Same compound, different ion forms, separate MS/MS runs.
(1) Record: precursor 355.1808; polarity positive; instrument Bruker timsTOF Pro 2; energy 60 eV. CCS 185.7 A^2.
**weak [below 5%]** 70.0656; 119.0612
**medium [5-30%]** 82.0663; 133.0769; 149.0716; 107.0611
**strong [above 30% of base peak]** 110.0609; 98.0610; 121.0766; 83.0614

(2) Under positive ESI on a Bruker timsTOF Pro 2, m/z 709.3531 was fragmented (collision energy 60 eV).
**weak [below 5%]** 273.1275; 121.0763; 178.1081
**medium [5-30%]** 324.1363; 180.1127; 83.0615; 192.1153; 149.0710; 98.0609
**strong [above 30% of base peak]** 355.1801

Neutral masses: 354.1735 from 355.1808 as [M+H]+, 354.1729 from 709.3531 as [2M+H]+.
Which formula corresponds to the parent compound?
C16H26N4O3S
Fragment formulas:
from the [M+H]+ precursor, 121.0766 C7H9N2+, 110.0609 C6H8NO+, 98.0610 C5H8NO+, 83.0614 C4H7N2+, 82.0663 C5H8N+
Structure, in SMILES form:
CN1C(=O)CC(CNS(=O)(=O)CC2CCCC2)C1c1nccn1C
